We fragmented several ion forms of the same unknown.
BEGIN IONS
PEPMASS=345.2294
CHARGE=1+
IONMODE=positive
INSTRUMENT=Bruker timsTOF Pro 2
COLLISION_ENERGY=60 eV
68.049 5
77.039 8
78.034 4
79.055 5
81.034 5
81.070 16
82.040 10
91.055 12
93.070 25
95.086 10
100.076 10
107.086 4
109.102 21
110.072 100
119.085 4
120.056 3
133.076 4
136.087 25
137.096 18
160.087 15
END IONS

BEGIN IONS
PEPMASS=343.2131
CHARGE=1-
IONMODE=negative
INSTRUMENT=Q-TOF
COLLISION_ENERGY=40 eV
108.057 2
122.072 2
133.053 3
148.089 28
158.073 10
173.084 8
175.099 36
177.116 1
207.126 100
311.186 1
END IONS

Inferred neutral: 344.2221 from 345.2294 as [M+H]+; 344.2204 from 343.2131 as [M-H]-
Best-fit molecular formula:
C19H28N4O2
Fragmentation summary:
from the [M-H]- precursor, 207.126 C10H15N4O-, 175.099 C9H11N4-, 173.084 C9H9N4-, 158.073 C9H8N3-, 148.089 C8H10N3-
Top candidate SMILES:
O=C(C=C1CCC(C)CC1)N1CC(OC)CC1c1nc(C2CC2)n[nH]1
